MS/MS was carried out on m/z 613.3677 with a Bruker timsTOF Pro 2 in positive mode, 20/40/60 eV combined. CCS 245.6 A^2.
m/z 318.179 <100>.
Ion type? [2M+Na]+. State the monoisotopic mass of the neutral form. 295.1896. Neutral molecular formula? C15H25N3O3. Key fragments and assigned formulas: 318.179 C15H25N3NaO3+.
